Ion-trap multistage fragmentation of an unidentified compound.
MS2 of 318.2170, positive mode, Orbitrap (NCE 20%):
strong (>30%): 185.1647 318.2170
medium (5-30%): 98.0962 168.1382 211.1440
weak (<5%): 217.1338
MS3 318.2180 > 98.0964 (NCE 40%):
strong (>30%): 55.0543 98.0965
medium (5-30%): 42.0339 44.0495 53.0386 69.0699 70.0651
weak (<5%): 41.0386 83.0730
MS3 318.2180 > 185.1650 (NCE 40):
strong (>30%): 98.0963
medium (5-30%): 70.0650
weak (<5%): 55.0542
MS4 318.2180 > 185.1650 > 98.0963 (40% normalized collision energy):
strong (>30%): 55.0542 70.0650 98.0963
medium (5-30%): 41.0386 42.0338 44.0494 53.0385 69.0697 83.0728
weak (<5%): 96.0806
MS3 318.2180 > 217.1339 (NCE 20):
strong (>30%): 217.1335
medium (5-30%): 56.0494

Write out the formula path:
C18H28N3O2+ -(C12H16N2O2)-> C6H12N+
C18H28N3O2+ -(C8H7NO)-> C10H21N2O+ -(C4H9NO)-> C6H12N+
C18H28N3O2+ -(C5H11NO)-> C13H17N2O+
Name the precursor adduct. [M+H]+
Deduce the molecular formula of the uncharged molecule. C18H27N3O2
Enter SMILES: Cc1cccc(NC(=O)NC2CCN(CC3CCOC3)CC2)c1
